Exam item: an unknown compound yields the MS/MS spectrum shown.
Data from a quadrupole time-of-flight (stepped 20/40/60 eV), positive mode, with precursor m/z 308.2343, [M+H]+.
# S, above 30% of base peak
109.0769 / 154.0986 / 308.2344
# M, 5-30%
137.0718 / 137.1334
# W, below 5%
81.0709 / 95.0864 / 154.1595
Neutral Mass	307.2260
Precursor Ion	C17H30N3O2+
Fragments	154.0986 C7H12N3O+; 137.0718 C7H9N2O+; 109.0769 C6H9N2+
Formula	C17H29N3O2
Rdbe	5
Groups	amide; alcohol; pyrazole
Smiles	Cc1n[nH]c(C)c1CC(=O)NC1(CO)CC(C)CC(C)(C)C1
Name	2-(3,5-dimethyl-1H-pyrazol-4-yl)-N-[1-(hydroxymethyl)-3,3,5-trimethylcyclohexyl]acetamide
